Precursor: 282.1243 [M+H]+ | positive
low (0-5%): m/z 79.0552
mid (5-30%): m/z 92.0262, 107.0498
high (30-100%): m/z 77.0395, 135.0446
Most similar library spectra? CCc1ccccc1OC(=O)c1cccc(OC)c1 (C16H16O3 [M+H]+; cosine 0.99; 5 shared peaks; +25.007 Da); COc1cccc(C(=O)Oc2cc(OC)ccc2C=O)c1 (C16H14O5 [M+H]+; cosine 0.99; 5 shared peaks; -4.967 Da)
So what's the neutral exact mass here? 281.1164
Which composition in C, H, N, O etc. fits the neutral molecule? C16H15N3O2
Which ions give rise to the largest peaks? 107.0498 C7H7O+; 79.0552 C6H7+; 77.0395 C6H5+
What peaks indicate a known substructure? 77.0395 = phenyl
Compound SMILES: CCc1cccnc1-c1noc(-c2ccc(OC)cc2)n1
Instrument: Bruker timsTOF Pro 2
CE: 40 eV
Collision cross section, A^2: 166.5
